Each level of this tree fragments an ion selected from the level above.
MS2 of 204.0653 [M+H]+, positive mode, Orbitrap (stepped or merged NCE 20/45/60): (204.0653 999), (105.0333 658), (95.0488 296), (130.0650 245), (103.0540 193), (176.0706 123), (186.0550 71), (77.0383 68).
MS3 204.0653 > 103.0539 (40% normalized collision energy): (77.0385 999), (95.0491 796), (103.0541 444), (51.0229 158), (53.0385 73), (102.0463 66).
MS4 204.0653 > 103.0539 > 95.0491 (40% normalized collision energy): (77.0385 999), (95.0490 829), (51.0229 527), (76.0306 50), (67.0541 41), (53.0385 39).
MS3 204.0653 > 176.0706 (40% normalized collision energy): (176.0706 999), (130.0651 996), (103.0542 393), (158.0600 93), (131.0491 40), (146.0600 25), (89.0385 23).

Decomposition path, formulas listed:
C11H10NO3+ -(CO)-> C10H10NO2+
1. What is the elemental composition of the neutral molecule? C11H9NO3
2. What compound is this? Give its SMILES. Cc1nc(C(=O)O)c(-c2ccccc2)o1
